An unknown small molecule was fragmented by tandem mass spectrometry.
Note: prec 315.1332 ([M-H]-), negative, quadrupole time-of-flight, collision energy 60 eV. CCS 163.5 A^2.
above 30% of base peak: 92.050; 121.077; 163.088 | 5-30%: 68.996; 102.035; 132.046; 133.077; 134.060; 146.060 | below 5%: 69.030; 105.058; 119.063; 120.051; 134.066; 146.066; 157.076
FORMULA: C15H19F3N2O2
SMILES: CC(=O)Nc1ccccc1CN1CCC(O)(C(F)(F)F)CC1
